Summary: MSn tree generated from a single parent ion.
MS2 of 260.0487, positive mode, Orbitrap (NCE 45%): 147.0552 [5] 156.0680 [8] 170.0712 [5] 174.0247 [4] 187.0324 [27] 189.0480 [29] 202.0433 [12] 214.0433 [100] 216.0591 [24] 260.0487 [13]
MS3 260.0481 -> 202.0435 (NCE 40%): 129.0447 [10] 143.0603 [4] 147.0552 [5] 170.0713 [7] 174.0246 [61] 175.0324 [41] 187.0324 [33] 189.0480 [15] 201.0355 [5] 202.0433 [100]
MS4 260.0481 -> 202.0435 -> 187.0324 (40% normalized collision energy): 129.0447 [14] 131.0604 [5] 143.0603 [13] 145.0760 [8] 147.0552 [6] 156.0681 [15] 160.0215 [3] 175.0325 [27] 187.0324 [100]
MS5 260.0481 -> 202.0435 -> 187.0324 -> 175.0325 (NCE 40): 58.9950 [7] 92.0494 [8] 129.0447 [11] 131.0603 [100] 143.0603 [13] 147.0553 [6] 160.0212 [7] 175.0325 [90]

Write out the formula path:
C12H10N3O2S+ -(C2H2O2)-> C10H8N3S+ -(HN)-> C10H7N2S+ -(C)-> C9H7N2S+
- Ion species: [M+H]+
- Give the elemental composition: C12H9N3O2S
- Propose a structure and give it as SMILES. c1scnc1-c1[nH]c2ccccc2[n+]1CC(=O)[O-]
